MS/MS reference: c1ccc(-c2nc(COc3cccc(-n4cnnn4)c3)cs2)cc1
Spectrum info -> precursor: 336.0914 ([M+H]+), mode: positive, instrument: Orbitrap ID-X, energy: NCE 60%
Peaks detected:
peak_list = [(174.037,0.09,"C10H8NS+"),(147.026,0.02),(104.049,0.25),(70.995,1.00),(44.979,0.22)]
